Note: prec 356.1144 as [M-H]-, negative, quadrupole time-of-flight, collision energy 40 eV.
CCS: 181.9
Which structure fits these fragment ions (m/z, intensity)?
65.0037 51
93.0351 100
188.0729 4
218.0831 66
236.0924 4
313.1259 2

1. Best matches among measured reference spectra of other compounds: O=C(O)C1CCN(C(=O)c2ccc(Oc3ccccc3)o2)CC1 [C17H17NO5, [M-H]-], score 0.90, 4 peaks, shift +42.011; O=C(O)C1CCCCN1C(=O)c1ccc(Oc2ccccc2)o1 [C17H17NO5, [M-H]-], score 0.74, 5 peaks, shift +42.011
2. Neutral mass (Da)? 357.1212
3. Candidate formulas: C19H19NO6 (+1.2 ppm), C10H24N5O5PS (-5.3 ppm), C12H21F6NO2S (+5.5 ppm), C11H22Cl2FN7O (-8.4 ppm); 74 CHNOPSFCl formulas within 10 ppm
4. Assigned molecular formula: C19H19NO6
5. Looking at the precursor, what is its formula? C19H18NO6-
6. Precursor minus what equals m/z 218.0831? C7H6O3
7. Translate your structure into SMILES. O=C(c1ccc(Oc2ccccc2)o1)N1CC2COCCC2(C(=O)O)C1
8. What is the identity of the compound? (3aS,7aS)-2-(5-phenoxyfuran-2-carbonyl)-octahydropyrano[3,4-c]pyrrole-7a-carboxylic acid
